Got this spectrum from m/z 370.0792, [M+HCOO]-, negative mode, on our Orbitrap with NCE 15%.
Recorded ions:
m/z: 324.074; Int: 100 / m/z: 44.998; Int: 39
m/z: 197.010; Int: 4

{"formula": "C12H15ClF3N3O2", "smiles": "Cc1c(Cl)c(C(F)(F)F)nn1CC(=O)NCC1CCCO1"}
